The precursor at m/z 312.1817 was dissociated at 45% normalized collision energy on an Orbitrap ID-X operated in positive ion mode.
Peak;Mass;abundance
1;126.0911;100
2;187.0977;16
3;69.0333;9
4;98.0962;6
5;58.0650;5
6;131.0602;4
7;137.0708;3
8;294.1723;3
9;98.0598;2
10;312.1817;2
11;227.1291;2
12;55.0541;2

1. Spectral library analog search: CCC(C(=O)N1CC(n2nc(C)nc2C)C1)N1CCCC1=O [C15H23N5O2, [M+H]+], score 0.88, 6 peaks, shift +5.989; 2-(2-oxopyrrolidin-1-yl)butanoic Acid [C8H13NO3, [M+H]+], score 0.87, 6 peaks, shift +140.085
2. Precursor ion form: [M+H]+
3. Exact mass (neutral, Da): 311.1746
4. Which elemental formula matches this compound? C17H21N5O
5. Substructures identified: lactam, pyridine, pyrimidine
6. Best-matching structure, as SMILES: Cc1nc(NC(C)CN2CCCC2=O)cc(-c2ccccn2)n1
